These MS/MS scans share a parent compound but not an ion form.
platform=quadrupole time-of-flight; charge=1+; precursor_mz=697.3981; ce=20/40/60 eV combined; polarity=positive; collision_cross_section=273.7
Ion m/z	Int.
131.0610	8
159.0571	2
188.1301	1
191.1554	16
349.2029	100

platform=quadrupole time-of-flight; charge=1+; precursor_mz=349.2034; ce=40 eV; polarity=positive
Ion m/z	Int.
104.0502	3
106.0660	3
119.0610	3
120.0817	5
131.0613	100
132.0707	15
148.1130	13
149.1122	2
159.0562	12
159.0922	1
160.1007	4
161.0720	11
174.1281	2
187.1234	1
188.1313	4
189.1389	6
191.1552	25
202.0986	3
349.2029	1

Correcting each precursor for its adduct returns 348.1954 from 697.3981 as [2M+H]+, 348.1961 from 349.2034 as [M+H]+.
Suggest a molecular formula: C21H24N4O
Identify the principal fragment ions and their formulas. from the [M+H]+ precursor, 191.1552 C12H19N2+; 159.0562 C9H7N2O+; 148.1130 C10H14N+; 132.0707 C8H8N2+; 131.0613 C8H7N2+
Structural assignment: c1cccc(N2CCN(C(=O)Cc3c[nH]c4ncccc34)C(CC)C2)c1
